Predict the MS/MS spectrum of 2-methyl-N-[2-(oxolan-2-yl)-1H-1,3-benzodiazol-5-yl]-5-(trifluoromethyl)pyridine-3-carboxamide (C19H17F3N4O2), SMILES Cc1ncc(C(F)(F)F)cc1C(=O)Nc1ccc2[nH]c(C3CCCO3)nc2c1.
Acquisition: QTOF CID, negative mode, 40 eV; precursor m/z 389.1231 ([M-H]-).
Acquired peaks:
data = [(160.039,58,"C7H5F3N-"),(172.050,4),(198.069,13),(201.090,11),(202.099,16,"C11H12N3O-"),(228.078,100,"C12H10N3O2-"),(232.109,4,"C12H14N3O2-"),(359.113,8,"C18H14F3N4O-"),(369.117,10,"C19H15F2N4O2-"),(389.124,77,"C19H16F3N4O2-")]
CCS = 189.2
